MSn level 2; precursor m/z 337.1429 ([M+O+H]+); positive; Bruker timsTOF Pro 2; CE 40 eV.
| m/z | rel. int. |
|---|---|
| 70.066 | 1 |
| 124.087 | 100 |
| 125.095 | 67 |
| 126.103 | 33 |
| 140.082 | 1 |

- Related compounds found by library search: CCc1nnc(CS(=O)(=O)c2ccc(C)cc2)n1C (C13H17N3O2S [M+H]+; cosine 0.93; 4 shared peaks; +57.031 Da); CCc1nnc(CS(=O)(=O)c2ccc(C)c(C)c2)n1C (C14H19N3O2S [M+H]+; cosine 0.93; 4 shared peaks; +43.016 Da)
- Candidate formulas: C16H21ClN4O (+1.0 ppm), C14H26ClN2O2P (-4.2 ppm), C16H23F3OS (-4.6 ppm), C9H17F5N6O (+7.2 ppm); 48 CHNOPSFCl formulas within 10 ppm
- Candidate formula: C16H21ClN4O
- Candidate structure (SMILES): CCc1nnc(CN2CCC(Oc3ccccc3Cl)C2)n1C
